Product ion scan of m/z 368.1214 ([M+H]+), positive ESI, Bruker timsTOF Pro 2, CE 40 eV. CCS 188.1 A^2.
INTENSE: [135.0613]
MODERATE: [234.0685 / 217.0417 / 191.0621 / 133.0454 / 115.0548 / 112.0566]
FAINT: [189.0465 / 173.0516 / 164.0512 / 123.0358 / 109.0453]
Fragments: 234.0685 C11H9FN3O2+, 217.0417 C11H6FN2O2+, 109.0453 C7H6F+
Diagnostic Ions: 109.0453 = fluorobenzyl
Formula: C20H15F2N3O2
Smiles: O=C(NC1CCc2ccc(F)cc21)c1ccc(=O)n(-c2ccccc2F)n1
